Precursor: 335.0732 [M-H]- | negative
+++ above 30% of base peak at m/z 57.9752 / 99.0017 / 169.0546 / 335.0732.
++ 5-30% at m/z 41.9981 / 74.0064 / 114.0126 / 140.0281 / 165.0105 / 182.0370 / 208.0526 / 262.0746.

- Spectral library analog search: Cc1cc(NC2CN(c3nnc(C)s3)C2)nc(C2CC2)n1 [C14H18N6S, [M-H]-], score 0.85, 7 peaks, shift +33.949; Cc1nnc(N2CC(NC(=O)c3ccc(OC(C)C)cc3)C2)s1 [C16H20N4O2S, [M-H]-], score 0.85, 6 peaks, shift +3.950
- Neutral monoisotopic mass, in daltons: 336.0812
- Formula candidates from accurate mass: C14H21ClO5S (+1.9 ppm), C15H17ClN4OS (-2.0 ppm), C12H17F5O3S (-4.1 ppm); 52 CHNOPSFCl formulas within 5 ppm
- So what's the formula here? C15H17ClN4OS
- Which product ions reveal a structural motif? 41.9981 = cyanate
- Substructure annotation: amide, benzene ring, aryl chloride
- Molecular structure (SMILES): C1C(NC(=O)CCc2cccc(Cl)c2)CN1c1nnc(C)s1
- MS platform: Orbitrap ID-X
- Which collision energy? NCE 30%
